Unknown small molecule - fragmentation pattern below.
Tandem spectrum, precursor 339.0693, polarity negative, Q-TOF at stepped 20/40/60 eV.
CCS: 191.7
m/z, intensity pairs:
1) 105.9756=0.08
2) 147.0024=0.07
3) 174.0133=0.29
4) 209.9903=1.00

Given [M-H]-, one obtains M = 339.0693 + 1.0073 = 340.0766 Da.
Of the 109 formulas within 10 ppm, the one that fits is C14H17ClN4O2S (+1.5 ppm, RDBE 8).
So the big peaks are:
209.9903 C8H5ClN3S-, loss of C6H11NO2
174.0133 C8H4N3S-, loss of C6H12ClNO2
Structure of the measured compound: 1-[2-(5-chlorothiophen-2-yl)pyrimidin-5-yl]-3-[(2S)-3-hydroxy-3-methylbutan-2-yl]urea, C14H17ClN4O2S, CC(NC(=O)Nc1cnc(-c2ccc(Cl)s2)nc1)C(C)(C)O.
